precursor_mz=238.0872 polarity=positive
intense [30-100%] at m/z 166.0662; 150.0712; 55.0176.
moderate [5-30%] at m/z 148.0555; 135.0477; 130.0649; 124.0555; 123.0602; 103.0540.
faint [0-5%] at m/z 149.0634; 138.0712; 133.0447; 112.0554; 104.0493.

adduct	[M+H]+
candidate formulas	C12H12FNO3 (-0.8 ppm), C8H11N7S (+1.1 ppm), C7H13ClFN5O (+2.8 ppm), C6H13FN5O2P (+3.5 ppm), C15H11NO2 (+4.0 ppm); 8 CHNOPSFCl formulas within 5 ppm
formula	C12H12FNO3
precursor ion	C12H13FNO3+
smiles	O=C(O)CCN1C(=O)CCc2cc(F)ccc21
instrument	Orbitrap ID-X
collision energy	NCE 60%
